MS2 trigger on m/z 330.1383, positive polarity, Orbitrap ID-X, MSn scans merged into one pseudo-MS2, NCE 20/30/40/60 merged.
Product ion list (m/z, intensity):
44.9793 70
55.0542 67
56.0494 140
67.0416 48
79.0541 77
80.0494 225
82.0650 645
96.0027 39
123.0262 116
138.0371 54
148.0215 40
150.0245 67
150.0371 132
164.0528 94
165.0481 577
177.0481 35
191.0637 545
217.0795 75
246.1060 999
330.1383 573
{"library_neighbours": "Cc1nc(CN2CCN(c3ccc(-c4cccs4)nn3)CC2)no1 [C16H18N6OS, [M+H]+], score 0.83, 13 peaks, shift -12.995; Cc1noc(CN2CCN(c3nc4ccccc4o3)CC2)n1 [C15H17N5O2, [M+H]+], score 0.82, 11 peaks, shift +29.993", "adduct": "[M+H]+", "neutral_mass": "329.1310", "candidate_formulas": "C16H19N5OS (0.0 ppm), C8H21ClFN9S (-0.9 ppm), C11H22F2N3O4P (-1.7 ppm), C13H26ClFNO3P (-3.8 ppm); 22 CHNOPSFCl formulas within 5 ppm", "formula": "C16H19N5OS", "fragments": "246.1060 C13H16N3S+; 191.0637 C10H11N2S+; 165.0481 C8H9N2S+; 82.0650 C5H8N+; 80.0494 C5H6N+", "groups": "tertiary amine, benzene ring, piperazine, thiazole", "smiles": "Cc1nnc(CN2CCN(c3nc4c(C)cccc4s3)CC2)o1"}
